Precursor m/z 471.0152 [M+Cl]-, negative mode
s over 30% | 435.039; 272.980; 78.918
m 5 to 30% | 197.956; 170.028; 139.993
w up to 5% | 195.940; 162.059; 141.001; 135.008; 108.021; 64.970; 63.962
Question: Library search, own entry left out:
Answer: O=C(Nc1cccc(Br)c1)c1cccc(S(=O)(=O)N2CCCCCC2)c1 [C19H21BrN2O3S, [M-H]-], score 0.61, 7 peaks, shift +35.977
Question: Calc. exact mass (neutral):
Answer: 436.0456
Question: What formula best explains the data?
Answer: C19H21BrN2O3S
Question: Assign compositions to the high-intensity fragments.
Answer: 435.039 C19H20BrN2O3S-, 197.956 C7H5BrNO-, 170.028 C7H8NO2S-, 162.059 C6H12NO2S-, 141.001 C6H5O2S-, 78.918 Br-, 63.962 O2S-
Question: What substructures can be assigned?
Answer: amide, sulfonamide, benzene ring, aryl bromide
Question: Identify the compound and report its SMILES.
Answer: CN(C1CCCC1)S(=O)(=O)c1ccc(C(=O)Nc2cccc(Br)c2)cc1
Question: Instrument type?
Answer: Orbitrap ID-X
Question: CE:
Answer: stepped or merged NCE 15/20/60
